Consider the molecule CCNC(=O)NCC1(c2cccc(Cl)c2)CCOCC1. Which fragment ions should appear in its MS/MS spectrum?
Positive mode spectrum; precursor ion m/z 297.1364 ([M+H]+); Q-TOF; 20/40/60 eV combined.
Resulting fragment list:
HIGH [30-100%]: m/z 125.0156 [C7H6Cl+],128.0622 [C10H8+],163.0315 [C10H8Cl+]
MID [5-30%]: m/z 127.0545 [C10H7+],129.0696 [C10H9+],191.0630 [C12H12Cl+],226.0997 [C12H17ClNO+]
Collision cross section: 168.2
